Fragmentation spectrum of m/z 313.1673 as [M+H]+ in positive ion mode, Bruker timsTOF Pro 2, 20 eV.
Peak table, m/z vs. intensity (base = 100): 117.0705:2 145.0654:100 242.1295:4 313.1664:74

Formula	C17H20N4O2
Smiles	Cc1n[nH]c(C2CN(C(=O)c3ccc4c(c3)CCC4)CCO2)n1
Name	4-(2,3-dihydro-1H-indene-5-carbonyl)-2-(3-methyl-1H-1,2,4-triazol-5-yl)morpholine
